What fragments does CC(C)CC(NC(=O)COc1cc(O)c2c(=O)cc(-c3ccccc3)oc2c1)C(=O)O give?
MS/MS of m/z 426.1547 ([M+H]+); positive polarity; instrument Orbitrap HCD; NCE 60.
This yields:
large: 237.0549 [C15H9O3+],255.0653 [C15H11O4+]. medium: 42.0338 [C2H4N+],88.0392 [C3H6NO2+],107.0127,232.0794,233.0825,239.0706 [C15H11O3+],267.0656 [C16H11O4+]. small: 86.0963 [C5H12N+],120.0808 [C8H10N+].
